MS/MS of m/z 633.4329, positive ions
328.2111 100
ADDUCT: [2M+Na]+
FORMULA: C16H27N5O
FRAGMENTS: 328.2111 C16H27N5NaO+
INSTRUMENT: Bruker timsTOF Pro 2
COLLISION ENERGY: 40 eV
CCS: 264.3
